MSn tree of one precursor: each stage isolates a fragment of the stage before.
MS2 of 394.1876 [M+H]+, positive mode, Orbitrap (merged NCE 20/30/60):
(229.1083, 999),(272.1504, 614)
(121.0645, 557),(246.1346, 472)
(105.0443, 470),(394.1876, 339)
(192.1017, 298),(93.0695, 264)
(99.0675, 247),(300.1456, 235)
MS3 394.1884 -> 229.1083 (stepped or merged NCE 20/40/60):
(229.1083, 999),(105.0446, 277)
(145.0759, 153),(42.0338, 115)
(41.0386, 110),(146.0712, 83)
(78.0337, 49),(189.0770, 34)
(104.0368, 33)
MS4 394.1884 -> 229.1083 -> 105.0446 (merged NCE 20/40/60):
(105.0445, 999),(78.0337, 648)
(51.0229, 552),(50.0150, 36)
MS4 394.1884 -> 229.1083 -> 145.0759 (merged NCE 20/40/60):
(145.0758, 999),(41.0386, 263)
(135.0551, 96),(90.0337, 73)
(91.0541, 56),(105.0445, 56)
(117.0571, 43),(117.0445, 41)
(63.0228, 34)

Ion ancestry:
C21H24N5O3+ -(C9H11NO2)-> C12H13N4O+
Formula:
C21H23N5O3
Identify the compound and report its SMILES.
CC(Oc1ccccc1)C(=O)NCCn1nc(-c2cccnc2)n(C2CC2)c1=O
